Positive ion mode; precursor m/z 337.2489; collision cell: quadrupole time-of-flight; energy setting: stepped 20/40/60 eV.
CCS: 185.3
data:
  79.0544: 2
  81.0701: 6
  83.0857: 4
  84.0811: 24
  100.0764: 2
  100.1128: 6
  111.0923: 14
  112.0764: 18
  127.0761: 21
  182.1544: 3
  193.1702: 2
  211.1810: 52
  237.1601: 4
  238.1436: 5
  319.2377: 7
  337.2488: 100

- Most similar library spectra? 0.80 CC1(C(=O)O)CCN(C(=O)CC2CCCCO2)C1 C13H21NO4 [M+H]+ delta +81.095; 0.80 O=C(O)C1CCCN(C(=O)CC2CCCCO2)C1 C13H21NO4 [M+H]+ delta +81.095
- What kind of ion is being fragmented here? [M+H]+
- Possible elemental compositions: C19H32N2O3 (+1.0 ppm), C17H34F2N2S (+1.6 ppm), C13H33N6O2P (+4.1 ppm), C19H35ClF2 (+6.2 ppm); 16 CHNOPSFCl formulas within 10 ppm
- Elemental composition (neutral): C19H32N2O3
- Any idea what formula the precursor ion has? C19H33N2O3+
- Groups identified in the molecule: amide; piperidine
- Structure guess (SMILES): O1CCC(C(=O)N2CCCC(C(=O)NC3CCCCC3)C2)CC1C
